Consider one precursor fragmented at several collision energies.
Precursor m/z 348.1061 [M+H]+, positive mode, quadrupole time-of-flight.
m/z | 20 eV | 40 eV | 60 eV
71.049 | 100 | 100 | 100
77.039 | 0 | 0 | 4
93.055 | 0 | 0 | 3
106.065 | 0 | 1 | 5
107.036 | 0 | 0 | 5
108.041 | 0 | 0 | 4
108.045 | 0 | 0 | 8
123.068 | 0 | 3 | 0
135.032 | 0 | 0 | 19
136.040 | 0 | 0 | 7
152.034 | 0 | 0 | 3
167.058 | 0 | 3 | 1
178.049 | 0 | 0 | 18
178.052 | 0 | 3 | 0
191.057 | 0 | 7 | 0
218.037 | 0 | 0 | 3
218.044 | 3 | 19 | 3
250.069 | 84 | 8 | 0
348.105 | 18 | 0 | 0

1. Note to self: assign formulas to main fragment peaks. 250.069 C10H11F3NO3+, 218.044 C11H8NO4+, 178.049 C9H8NO3+, 135.032 C7H5NO2+, 71.049 C4H7O+
2. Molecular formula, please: C15H16F3NO5
3. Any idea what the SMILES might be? COC(=O)c1ccc(NC(=O)C2CCCO2)c(OCC(F)(F)F)c1
